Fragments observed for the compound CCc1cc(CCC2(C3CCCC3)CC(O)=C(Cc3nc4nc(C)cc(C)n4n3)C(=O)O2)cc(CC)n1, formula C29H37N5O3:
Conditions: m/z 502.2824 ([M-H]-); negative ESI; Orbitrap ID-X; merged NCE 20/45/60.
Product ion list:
tall: m/z 502.2805 [C29H36N5O3-]
medium: m/z 458.2911 [C28H36N5O-] 297.1712 [C17H21N4O-] 243.0881 [C12H11N4O2-] 219.0880 [C10H11N4O2-] 201.0777 [C10H9N4O-] 173.0828 [C9H9N4-] 148.1130 [C10H14N-] 147.0673 [C7H7N4-]
short: m/z 309.1712 [C18H21N4O-] 258.1858 [C17H24NO-] 256.2064 [C18H26N-] 199.0985 [C11H11N4-] 161.0832 [C8H9N4-] 105.0455
